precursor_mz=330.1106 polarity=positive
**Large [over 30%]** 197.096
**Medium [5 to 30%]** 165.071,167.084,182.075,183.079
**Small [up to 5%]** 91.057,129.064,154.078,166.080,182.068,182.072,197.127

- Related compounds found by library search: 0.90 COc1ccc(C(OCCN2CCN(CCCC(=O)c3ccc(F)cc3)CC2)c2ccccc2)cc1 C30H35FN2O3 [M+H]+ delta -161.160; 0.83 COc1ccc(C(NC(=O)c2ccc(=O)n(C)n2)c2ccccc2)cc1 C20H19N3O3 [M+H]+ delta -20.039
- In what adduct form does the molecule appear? [M+Na]+
- Suggest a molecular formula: C19H17NO3
- What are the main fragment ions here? 197.096 C14H13O+; 166.080 C13H10+; 165.071 C13H9+
- Count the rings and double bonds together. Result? 12
- Resolved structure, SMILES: COc1ccc(C(NC(=O)c2ccco2)c2ccccc2)cc1
- Which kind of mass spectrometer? Bruker timsTOF Pro 2
- Which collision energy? 40 eV
- CCS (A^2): 184.3
